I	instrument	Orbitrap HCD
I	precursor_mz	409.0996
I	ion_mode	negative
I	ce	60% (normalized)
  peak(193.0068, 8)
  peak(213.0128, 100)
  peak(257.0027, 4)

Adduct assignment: [M+HCOO]-
Which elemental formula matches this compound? C16H14F6N2O
Best-matching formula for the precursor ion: C17H15F6N2O3-
Structure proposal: O=C(NCCCn1cccc1)c1cc(C(F)(F)F)cc(C(F)(F)F)c1
